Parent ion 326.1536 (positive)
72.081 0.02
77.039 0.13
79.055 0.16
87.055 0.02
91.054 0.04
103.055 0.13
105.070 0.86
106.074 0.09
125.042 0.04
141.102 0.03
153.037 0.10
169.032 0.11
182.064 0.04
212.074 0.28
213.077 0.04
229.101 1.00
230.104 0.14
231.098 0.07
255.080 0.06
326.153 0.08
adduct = [M+H]+
formula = C15H23N3O3S
fragments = 229.101 C10H17N2O2S+, 212.074 C10H14NO2S+, 105.070 C8H9+
smiles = Cc1ccc(C)c(S(=O)(=O)NCCNC(=O)NCC2CC2)c1
instrument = Bruker timsTOF Pro 2
collision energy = 20/40/60 eV combined
ccs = 179.5
